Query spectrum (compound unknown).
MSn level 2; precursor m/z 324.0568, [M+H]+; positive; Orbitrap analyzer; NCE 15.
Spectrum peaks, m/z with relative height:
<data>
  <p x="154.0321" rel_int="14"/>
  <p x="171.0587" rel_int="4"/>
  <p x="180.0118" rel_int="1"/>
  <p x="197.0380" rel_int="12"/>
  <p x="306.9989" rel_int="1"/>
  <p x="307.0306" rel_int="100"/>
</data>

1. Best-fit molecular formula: C14H14ClN3O2S
2. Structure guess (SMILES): C(=O)(Nc1ccc(Cl)cc1)Nc1sc(C)c(C)c1C(N)=O
